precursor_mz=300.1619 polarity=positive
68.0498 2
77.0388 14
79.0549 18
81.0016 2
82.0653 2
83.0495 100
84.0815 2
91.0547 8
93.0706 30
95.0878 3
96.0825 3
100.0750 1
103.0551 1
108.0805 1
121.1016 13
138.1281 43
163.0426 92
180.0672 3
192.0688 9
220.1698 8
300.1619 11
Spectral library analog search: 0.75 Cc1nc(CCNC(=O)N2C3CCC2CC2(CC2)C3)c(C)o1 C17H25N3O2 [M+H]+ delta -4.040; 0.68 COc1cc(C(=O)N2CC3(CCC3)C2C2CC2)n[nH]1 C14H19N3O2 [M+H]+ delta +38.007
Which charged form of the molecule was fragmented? [M+H]+
Uncharged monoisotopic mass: 299.1555
From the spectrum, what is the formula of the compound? C15H25NO3S
For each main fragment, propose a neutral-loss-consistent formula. 192.0688 C7H14NO3S+; 163.0426 C6H11O3S+; 138.1281 C9H16N+; 121.1016 C9H13+; 93.0706 C7H9+; 83.0495 C5H7O+; 79.0549 C6H7+; 77.0388 C6H5+
Q: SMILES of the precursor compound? CC(C(=O)N1CC(C2CC2)C1C1CC1)C(C)S(C)(=O)=O
MS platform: Bruker timsTOF Pro 2
Collision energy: 20/40/60 eV combined
CCS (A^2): 168.1
